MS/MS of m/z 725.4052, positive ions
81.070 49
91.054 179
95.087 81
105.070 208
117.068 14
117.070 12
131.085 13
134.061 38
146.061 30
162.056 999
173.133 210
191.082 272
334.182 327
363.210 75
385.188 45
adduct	[2M+H]+
formula	C23H26N2O2
diagnostic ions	91.054 = benzyl/tropylium
smiles	C1CC(NC(=O)C2CNC(=O)c3ccccc32)CCC1(C)c1ccccc1
name	N-(4-methyl-4-phenylcyclohexyl)-1-oxo-1,2,3,4-tetrahydroisoquinoline-4-carboxamide
instrument	Bruker timsTOF Pro 2
collision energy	60 eV
ccs	277.2
